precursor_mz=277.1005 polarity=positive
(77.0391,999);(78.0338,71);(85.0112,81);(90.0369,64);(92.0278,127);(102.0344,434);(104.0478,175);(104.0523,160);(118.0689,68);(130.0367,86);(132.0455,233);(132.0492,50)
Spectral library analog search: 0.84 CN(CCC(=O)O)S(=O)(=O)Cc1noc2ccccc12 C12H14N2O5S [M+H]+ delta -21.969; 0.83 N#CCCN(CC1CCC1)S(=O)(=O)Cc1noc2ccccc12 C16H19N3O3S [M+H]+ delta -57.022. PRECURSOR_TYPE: [M+H]+. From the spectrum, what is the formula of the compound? C14H16N2O2S. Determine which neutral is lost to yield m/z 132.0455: C6H11NOS. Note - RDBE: 8. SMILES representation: O=C(Cc1noc2ccccc12)N1CCCSCC1. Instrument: Bruker timsTOF Pro 2. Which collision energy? 60 eV. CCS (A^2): 161.7.
